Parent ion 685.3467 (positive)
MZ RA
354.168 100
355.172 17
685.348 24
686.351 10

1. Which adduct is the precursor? [2M+Na]+
2. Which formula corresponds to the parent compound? C19H25NO4
3. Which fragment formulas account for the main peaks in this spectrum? 354.168 C19H25NNaO4+
4. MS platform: Bruker timsTOF Pro 2
5. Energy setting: 20 eV
6. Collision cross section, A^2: 249.8
